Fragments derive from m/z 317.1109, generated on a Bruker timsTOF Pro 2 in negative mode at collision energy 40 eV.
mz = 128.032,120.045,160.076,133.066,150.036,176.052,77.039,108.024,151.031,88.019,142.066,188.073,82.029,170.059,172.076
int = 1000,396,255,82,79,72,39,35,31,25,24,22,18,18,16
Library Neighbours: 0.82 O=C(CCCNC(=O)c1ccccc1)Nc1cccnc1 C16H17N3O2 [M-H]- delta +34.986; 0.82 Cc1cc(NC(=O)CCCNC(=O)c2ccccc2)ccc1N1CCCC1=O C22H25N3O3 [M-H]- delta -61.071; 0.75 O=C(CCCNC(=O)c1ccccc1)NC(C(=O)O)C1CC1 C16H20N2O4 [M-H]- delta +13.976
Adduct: [M-H]-
Formula: C17H16F2N2O2
Smiles: O=C(CCCNC(=O)c1ccccc1)Nc1c(F)cccc1F
